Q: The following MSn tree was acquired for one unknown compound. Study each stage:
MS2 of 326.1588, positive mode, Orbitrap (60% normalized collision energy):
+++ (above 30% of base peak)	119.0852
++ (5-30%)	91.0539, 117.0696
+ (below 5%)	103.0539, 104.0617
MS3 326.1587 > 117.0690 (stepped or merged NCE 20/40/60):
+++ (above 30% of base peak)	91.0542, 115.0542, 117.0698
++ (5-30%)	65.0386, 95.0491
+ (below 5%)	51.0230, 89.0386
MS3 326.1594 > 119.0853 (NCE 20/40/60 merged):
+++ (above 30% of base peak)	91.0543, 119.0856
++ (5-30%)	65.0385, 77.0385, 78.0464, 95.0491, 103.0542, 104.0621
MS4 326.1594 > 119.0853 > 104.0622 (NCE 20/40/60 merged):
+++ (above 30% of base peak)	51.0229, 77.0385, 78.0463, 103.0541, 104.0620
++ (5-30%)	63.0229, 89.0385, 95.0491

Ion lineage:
C15H19F3N5+ -(C6H10F3N5)-> C9H9+
C15H19F3N5+ -(C6H8F3N5)-> C9H11+ -(CH3)-> C8H8+
1. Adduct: [M+H]+
2. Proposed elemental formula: C15H18F3N5
3. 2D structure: Cc1cccc(C)c1Cn1nnc(C2(C(F)(F)F)CCCN2)n1
